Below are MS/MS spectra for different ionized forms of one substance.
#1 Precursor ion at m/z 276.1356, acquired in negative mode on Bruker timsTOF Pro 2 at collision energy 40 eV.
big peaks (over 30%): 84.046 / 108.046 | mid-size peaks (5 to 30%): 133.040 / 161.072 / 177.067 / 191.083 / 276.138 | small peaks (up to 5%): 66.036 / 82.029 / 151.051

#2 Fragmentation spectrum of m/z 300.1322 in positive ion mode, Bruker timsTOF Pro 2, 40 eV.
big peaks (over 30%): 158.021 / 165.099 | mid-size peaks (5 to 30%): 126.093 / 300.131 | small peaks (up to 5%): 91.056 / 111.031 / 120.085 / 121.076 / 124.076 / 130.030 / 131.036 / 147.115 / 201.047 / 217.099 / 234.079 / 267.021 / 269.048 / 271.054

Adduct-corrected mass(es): 277.1429 from 276.1356 as [M-H]-, 277.1430 from 300.1322 as [M+Na]+.
What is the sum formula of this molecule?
C14H19N3O3
Exercise: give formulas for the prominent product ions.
from the [M-H]- precursor, 191.083 C10H11N2O2-, 177.067 C9H9N2O2-, 133.040 C7H5N2O-, 108.046 C6H6NO-, 84.046 C4H6NO-
Give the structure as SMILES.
Cc1ccc(C(=O)NC(C)CN2CCCC2=O)c(=O)[nH]1
Record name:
6-methyl-2-oxo-N-[1-(2-oxopyrrolidin-1-yl)propan-2-yl]-1,2-dihydropyridine-3-carboxamide
